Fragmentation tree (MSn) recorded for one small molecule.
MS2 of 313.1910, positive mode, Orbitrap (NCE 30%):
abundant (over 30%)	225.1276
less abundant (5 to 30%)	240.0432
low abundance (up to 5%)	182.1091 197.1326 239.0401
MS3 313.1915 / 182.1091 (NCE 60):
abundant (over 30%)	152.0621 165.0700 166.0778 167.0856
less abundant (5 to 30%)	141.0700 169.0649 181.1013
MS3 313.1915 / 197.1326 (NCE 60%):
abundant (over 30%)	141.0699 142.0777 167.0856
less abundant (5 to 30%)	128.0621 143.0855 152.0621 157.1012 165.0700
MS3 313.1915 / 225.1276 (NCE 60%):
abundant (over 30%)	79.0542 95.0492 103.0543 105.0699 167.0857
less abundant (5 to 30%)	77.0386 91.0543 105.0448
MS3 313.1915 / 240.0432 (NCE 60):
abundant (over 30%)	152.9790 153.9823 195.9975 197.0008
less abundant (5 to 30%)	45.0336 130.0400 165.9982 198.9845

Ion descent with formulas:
C19H25N2O2+, minus C5H11N2O2 gives C14H14+
C19H25N2O2+, minus C4H8N2O2 gives C15H17+
C19H25N2O2+, minus C3H8N2O gives C16H17O+
1. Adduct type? [M+H]+
2. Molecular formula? C19H24N2O2
3. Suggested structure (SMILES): Cc1cc(C)cc(Oc2ccc(CNC(=O)C(C)N)cc2C)c1
